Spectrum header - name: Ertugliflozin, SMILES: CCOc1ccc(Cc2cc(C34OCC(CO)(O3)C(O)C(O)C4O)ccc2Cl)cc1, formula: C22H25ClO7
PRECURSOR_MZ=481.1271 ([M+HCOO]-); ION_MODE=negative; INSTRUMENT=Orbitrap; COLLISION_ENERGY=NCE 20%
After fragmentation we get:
# BIG PEAKS, >30%
435.1199 [C22H24ClO7-] 303.0779 [C17H16ClO3-] 44.9978
# SMALL PEAKS, <5%
289.0625 [C16H14ClO3-]
